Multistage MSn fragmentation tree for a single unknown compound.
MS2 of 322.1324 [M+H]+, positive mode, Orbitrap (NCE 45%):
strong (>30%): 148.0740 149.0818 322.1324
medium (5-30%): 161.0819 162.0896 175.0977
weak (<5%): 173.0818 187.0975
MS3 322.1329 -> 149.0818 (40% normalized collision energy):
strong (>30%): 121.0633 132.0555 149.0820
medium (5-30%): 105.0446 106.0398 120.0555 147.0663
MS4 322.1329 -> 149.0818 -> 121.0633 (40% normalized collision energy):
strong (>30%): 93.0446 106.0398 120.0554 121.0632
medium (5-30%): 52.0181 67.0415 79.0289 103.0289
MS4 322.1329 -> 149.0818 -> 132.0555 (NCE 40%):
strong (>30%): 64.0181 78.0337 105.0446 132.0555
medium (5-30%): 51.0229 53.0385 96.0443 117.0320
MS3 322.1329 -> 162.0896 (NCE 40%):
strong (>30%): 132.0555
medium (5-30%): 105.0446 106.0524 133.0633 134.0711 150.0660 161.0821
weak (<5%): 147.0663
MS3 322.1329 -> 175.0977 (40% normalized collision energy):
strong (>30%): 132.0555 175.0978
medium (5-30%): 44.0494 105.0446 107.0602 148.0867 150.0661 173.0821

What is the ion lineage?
C14H20N5O2S+ -(C7H11NO2S)-> C7H9N4+ -(CH2N)-> C6H7N3+
C14H20N5O2S+ -(C7H11NO2S)-> C7H9N4+ -(H3N)-> C7H6N3+
C14H20N5O2S+ -(C6H10NO2S)-> C8H10N4+
C14H20N5O2S+ -(C5H9NO2S)-> C9H11N4+
formula	C14H19N5O2S
smiles	N1(c2ncnc3c2ccn3C)CCN(S(=O)(=O)C2CC2)CC1
name	1-(cyclopropanesulfonyl)-4-{7-methyl-7H-pyrrolo[2,3-d]pyrimidin-4-yl}piperazine
